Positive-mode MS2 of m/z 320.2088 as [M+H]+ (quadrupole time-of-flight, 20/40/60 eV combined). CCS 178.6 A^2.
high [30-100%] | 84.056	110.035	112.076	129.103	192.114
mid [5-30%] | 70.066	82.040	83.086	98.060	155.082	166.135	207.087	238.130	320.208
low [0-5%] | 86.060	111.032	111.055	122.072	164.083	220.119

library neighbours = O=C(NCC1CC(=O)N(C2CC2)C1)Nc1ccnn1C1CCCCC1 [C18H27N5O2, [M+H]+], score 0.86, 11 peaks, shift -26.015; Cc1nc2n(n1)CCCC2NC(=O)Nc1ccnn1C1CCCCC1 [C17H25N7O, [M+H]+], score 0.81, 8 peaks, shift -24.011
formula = C16H25N5O2
fragments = 238.130 C10H16N5O2+, 192.114 C10H14N3O+, 155.082 C7H11N2O2+, 129.103 C6H13N2O+, 112.076 C6H10NO+, 110.035 C4H4N3O+, 98.060 C5H8NO+, 84.056 C3H6N3+
groups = lactam; urea; pyrazole
smiles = C1CCCCC1n1nccc1NC(=O)NC1CCC(=O)N(C)C1
